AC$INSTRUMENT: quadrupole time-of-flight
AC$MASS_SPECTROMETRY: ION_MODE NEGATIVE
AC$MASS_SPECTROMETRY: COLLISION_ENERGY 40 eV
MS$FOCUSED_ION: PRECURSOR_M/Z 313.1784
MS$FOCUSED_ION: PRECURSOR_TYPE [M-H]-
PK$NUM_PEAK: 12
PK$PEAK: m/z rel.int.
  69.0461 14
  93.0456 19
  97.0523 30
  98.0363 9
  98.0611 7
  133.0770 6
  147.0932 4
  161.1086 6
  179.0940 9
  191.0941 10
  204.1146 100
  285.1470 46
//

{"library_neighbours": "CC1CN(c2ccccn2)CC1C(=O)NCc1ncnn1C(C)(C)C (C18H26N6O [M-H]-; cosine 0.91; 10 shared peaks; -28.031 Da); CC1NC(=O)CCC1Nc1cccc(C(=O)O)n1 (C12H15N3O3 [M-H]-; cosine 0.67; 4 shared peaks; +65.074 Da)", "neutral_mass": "314.1855", "formula": "C16H22N6O", "name": "(3S,4S)-N-[(1-ethyl-1H-1,2,4-triazol-5-yl)methyl]-4-methyl-1-(pyridin-2-yl)pyrrolidine-3-carboxamide", "smiles": "CCn1ncnc1CNC(=O)C1CN(c2ccccn2)CC1C"}
